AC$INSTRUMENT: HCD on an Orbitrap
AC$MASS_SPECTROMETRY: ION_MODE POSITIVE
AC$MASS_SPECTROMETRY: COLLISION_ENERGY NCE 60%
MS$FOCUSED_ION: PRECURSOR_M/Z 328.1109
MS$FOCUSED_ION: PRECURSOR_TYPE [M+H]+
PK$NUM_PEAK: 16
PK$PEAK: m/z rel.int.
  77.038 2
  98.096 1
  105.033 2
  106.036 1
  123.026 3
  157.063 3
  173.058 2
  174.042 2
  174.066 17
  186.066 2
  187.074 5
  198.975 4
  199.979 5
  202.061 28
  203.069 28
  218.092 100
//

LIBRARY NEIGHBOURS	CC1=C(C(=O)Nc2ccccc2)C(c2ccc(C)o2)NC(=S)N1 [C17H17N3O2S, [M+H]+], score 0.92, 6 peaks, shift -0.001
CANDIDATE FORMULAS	C17H17N3O2S (-1.6 ppm), C9H19ClFN7OS (-2.5 ppm), C25H13N (-3.6 ppm), C10H19F5NO3P (+4.1 ppm); 29 CHNOPSFCl formulas within 5 ppm
FORMULA	C17H17N3O2S
FRAGMENTS	218.092 C11H12N3O2+, 203.069 C10H9N3O2+, 202.061 C10H8N3O2+, 187.074 C10H9N3O+, 174.066 C9H8N3O+
SMILES	COc1cc2ncnc(N3CCc4sccc4C3)c2cc1OC
